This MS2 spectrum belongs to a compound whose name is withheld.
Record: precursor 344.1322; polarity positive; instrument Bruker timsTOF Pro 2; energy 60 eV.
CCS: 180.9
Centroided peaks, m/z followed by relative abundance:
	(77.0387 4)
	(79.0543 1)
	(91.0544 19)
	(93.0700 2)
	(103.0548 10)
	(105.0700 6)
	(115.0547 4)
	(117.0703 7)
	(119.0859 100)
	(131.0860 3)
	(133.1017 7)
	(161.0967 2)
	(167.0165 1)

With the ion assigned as [M+H]+, the free molecule has mass 344.1322 - 1.0073 = 343.1249.
Formula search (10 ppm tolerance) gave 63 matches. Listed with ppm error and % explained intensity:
C12H21N7OS2 +0.1 ppm, 100%
C19H21NO3S +2.1 ppm, 100%
C11H17N7O6 +2.6 ppm, 100%
C20H14FN5 +4.7 ppm, 100%
Explained-intensity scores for C19H21NO3S and C11H17N7O6 are indistinguishable; the molecular formula is C19H21NO3S (+2.1 ppm, RDBE 10).
Main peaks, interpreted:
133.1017 C10H13+, loss of C9H9NO3S
119.0859 C9H11+, loss of C10H11NO3S
117.0703 C9H9+, loss of C10H13NO3S
103.0548 C8H7+, loss of C11H15NO3S
91.0544 C7H7+, loss of C12H15NO3S; benzyl/tropylium
Bond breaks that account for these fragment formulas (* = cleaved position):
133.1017 *CCc1ccc(C)cc1C
119.0859 *Cc1ccc(C)cc1C
117.0703 *Cc1ccc(C)cc1C
103.0548 *c1ccc(C)cc1C
Verdict: Cc1ccc(CCC(=O)NC2CS(=O)(=O)c3ccccc32)c(C)c1 (formula C19H21NO3S).
